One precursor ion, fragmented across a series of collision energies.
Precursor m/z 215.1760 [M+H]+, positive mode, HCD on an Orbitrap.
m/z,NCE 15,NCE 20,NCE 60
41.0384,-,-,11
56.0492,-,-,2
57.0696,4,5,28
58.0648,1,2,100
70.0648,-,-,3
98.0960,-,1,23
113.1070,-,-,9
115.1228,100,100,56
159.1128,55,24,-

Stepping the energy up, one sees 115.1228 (C6H15N2+) lose its lead to 58.0648 (C3H8N+).
Fragments: 159.1128 C7H15N2O2+; 115.1228 C6H15N2+; 98.0960 C6H12N+; 58.0648 C3H8N+; 57.0696 C4H9+; 41.0384 C3H5+
Formula: C11H22N2O2
Smiles: CC1CN(C(=O)OC(C)(C)C)C(C)CN1
